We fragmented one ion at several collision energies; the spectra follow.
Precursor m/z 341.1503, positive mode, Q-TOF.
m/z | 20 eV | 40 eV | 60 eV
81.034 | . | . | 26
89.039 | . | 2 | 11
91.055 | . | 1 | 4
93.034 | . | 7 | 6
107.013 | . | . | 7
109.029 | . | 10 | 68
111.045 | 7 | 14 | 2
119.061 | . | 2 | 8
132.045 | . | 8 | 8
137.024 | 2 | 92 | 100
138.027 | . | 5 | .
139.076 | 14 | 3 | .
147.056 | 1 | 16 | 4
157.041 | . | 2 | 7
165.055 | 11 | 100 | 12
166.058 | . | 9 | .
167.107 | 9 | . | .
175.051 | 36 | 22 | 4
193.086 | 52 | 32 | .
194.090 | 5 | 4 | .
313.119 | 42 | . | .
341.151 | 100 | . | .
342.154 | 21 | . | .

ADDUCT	[M+H]+
FRAGMENTS	313.119 C17H17N2O4+, 193.086 C11H13O3+, 175.051 C9H7N2O2+, 165.055 C9H9O3+, 147.056 C8H7N2O+, 139.076 C8H11O2+, 89.039 C7H5+
FORMULA	C19H20N2O4
SMILES	O(CC)c1cc(C(=O)Nc2ccc3c(c2)C(=O)NC3)ccc1OCC
NAME	3,4-diethoxy-N-(3-oxo-2,3-dihydro-1H-isoindol-5-yl)benzamide
